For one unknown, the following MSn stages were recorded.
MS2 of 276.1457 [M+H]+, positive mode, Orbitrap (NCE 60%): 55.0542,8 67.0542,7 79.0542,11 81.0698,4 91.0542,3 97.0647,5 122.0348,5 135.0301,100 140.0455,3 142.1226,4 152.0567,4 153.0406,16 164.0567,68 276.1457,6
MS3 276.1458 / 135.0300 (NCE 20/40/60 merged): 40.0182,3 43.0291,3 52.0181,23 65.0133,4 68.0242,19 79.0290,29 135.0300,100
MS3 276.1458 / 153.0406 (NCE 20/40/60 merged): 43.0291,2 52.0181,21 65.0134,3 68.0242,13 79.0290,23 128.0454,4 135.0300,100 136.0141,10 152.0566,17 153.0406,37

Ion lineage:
C13H18N5O2+, minus C8H15NO gives C5H3N4O+
Candidate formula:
C13H17N5O2
Top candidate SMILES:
O=c1[nH]c(N2CCC3(CCCOC3)C2)nc2[nH]ncc12
